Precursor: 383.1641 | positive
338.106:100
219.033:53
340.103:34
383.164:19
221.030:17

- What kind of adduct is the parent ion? [M+H]+
- Which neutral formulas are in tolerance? C21H23ClN4O (+2.1 ppm), C21H25F3OS (-2.6 ppm), C17H31ClO5S (-3.3 ppm); 103 CHNOPSFCl formulas within 10 ppm
- Predicted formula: C21H23ClN4O
- Formula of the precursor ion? C21H24ClN4O+
- Assign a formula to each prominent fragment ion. 338.106 C19H17ClN3O+, 219.033 C11H8ClN2O+
- Please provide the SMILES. CN(C)C(CNC(=O)c1cnn(Cc2ccccc2Cl)c1)c1ccccc1
- Instrument: Bruker timsTOF Pro 2
- Collision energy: 20 eV
- Collision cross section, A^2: 199.4
